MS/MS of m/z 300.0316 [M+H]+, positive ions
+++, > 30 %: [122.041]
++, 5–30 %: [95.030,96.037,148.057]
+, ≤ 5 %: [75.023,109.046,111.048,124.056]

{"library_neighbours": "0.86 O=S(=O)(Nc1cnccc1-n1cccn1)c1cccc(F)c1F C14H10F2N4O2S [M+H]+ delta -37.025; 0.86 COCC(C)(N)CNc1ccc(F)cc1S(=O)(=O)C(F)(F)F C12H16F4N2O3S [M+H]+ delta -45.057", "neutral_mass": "299.0239", "formula": "C10H9F4NO3S", "rdbe": "5", "smiles": "O=S(=O)(c1cc(F)ccc1N1CC(O)C1)C(F)(F)F", "name": "1-(4-fluoro-2-trifluoromethanesulfonylphenyl)azetidin-3-ol", "instrument": "Bruker timsTOF Pro 2", "collision_energy": "60 eV", "ccs": "151.8"}
